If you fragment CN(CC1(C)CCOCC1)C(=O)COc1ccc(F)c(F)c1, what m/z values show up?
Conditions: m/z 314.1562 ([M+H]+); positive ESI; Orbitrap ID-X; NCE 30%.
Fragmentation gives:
# Strong (> 30 %)
186.0725 [C9H10F2NO+] 214.0677 [C10H10F2NO2+] 95.0852 [C7H11+] 314.1569 [C16H22F2NO3+] 202.0676 [C9H10F2NO2+] 143.0302 [C7H5F2O+] 113.0957 [C7H13O+] 44.0493 [C2H6N+]
